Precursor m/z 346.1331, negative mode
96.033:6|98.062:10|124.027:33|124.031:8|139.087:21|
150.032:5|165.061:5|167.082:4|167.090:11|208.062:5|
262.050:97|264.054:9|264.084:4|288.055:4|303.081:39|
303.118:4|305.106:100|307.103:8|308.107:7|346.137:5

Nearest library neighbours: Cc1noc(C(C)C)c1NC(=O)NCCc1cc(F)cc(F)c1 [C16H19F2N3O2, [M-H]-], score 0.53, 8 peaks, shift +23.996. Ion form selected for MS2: [M-H]-. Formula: C18H22ClN3O2. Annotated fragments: 303.081 C15H14ClN3O2-; 288.055 C14H11ClN3O2-; 98.062 C5H8NO-. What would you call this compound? 1-[3-methyl-5-(propan-2-yl)-1,2-oxazol-4-yl]-3-[(1r,3r)-3-(4-chlorophenyl)cyclobutyl]urea. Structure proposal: Cc1noc(C(C)C)c1NC(=O)NC1CC(c2ccc(Cl)cc2)C1. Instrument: Bruker timsTOF Pro 2. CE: 20/40/60 eV combined. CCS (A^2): 193.5.
